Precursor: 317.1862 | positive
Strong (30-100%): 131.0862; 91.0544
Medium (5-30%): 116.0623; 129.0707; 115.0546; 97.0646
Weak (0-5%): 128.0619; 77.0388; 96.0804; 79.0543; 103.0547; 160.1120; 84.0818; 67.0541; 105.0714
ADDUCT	[M+H]+
FORMULA	C18H24N2O3
SMILES	NC(=O)C1(CNC(=O)Cc2ccc3c(c2)CCC3)CCOCC1
INSTRUMENT	Bruker timsTOF Pro 2
COLLISION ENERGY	60 eV
CCS	176.7
